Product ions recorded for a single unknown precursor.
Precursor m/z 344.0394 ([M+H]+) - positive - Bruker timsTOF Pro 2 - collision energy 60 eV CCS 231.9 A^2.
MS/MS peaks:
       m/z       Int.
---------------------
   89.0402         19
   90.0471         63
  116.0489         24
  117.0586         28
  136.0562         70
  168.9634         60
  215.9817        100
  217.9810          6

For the [M+H]+ case the neutral comes to 344.0394 - 1.0073 = 343.0321 Da.
The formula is C13H15BrFN3O2 (-3.0 ppm, RDBE 7).
Interpretation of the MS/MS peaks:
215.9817 C8H8BrFN+, loss of C5H8N2O2
168.9634 C7H6Br+, loss of C6H10FN3O2
136.0562 C8H7FN+, loss of C5H9BrN2O2
116.0489 C8H6N+, loss of C5H10BrFN2O2
Which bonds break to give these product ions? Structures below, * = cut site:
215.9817 *CNc1ccc(Br)c(C)c1F
168.9634 *c1ccc(Br)c(C)c1*
136.0562 *CNc1ccc(*)c(C)c1F
The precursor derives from 4-{2-[(4-bromo-2-fluoro-3-methylphenyl)amino]acetyl}piperazin-2-one (C13H15BrFN3O2), SMILES c1(Br)ccc(NCC(=O)N2CCNC(=O)C2)c(F)c1C.
